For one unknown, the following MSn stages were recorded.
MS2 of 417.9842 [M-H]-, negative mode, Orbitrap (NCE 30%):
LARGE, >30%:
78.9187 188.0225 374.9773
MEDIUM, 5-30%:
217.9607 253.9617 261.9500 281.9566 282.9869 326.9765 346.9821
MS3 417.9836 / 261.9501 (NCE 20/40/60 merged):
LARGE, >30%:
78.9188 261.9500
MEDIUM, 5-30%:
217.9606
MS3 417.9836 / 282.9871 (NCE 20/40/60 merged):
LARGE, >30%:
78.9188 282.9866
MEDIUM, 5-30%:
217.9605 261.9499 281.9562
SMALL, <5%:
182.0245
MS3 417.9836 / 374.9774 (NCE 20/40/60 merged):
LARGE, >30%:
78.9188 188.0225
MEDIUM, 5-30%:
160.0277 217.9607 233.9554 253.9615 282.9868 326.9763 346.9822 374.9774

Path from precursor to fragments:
C17H10BrFN3O4-, minus C6H5FN2O2 gives C11H5BrNO2-
C17H10BrFN3O4-, minus C3H2FNO4 gives C14H8BrN2-
C17H10BrFN3O4-, minus CHNO gives C16H9BrFN2O3-
FORMULA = C17H11BrFN3O4
SMILES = n12cccc1C(=O)N(Cc1ccc(Br)cc1F)C(=O)C21CC(=O)NC1=O
NAME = Ranirestat
